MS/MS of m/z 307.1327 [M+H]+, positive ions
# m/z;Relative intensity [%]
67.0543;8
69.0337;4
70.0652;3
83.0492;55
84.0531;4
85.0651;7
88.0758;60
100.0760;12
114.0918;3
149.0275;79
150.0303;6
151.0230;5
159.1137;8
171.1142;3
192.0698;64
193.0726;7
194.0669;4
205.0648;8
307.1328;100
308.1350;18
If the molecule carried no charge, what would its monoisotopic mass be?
306.1249
Formulas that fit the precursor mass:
C18H20F2S (+0.1 ppm), C12H22N2O5S (+1.6 ppm), C14H24Cl2N2O (-3.7 ppm), C13H23O6P (+7.2 ppm), C18H15FN4 (-8.7 ppm); 42 CHNOPSFCl formulas within 10 ppm
Which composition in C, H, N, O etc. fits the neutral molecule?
C12H22N2O5S
Annotate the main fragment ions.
192.0698 C7H14NO3S+, 149.0275 C5H9O3S+, 100.0760 C5H10NO+, 88.0758 C4H10NO+, 83.0492 C5H7O+
Key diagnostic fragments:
100.0760 = methylene-morpholinium
Resolved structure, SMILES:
CC(NS(=O)(=O)CC1CCOC1)C(=O)N1CCOCC1
Name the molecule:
N-[1-(morpholin-4-yl)-1-oxopropan-2-yl]-1-(oxolan-3-yl)methanesulfonamide
Instrument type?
Bruker timsTOF Pro 2
CE:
stepped 20/40/60 eV
Collision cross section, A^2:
162.9
